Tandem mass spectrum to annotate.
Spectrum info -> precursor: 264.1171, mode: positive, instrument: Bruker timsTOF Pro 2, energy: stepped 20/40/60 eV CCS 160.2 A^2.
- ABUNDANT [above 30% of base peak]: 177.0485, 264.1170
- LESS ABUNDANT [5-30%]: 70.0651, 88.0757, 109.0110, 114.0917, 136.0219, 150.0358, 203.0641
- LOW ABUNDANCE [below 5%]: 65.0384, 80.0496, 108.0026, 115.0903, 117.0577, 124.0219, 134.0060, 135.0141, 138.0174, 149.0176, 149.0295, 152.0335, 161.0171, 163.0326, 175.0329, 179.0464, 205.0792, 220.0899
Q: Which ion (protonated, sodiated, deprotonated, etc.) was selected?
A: [M+H]+
Q: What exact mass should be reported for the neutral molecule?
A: 263.1092
Q: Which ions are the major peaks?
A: 203.0641 C11H11N2S+; 177.0485 C9H9N2S+; 163.0326 C8H7N2S+; 136.0219 C7H6NS+; 134.0060 C7H4NS+; 114.0917 C6H12NO+; 88.0757 C4H10NO+; 70.0651 C4H8N+
Q: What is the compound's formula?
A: C13H17N3OS
Q: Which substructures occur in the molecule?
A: alcohol; tertiary amine; aniline nitrogen; benzene ring; piperazine; thiazole
Q: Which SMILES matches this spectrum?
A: OCCN1CCN(c2nc3ccccc3s2)CC1
Q: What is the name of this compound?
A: 2-[4-(1,3-benzothiazol-2-yl)piperazin-1-yl]ethan-1-ol
